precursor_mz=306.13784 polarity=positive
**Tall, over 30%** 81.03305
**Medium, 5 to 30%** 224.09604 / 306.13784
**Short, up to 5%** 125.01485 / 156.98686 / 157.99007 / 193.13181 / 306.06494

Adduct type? [M+H]+
Exact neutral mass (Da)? 305.1310
What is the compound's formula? C14H19N5OS
Structural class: Organoheterocyclic compounds > Triazines > Aminotriazines
Detected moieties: thioether, piperidine, furan
Propose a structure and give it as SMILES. Nc1nc(CSCc2ccco2)nc(N2CCCCC2)n1
Which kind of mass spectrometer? Orbitrap ID-X
CE: 30% (normalized)
